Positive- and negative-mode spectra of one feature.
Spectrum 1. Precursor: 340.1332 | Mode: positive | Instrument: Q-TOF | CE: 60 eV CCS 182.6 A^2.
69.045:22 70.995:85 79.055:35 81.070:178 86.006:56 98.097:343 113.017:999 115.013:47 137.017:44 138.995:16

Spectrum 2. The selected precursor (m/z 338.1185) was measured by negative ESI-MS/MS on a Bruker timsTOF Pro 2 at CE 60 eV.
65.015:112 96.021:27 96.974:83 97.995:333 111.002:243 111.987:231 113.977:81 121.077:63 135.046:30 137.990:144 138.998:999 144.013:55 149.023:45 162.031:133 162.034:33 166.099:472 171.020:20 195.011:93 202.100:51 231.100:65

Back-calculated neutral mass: 339.1259 from 340.1332 as [M+H]+, 339.1258 from 338.1185 as [M-H]-.
Which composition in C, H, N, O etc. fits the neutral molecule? C15H21N3O4S
Assign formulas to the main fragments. from the [M+H]+ precursor, 137.017 C6H5N2S+, 113.017 C4H5N2S+, 98.097 C6H12N+, 86.006 C3H4NS+, 81.070 C6H9+
Suggested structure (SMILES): O=C(C)NC(C(=O)Nc1nc(CC(=O)OC)cs1)C1CCCC1
Molecule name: methyl 2-[2-(2-cyclopentyl-2-acetamidoacetamido)-1,3-thiazol-4-yl]acetate
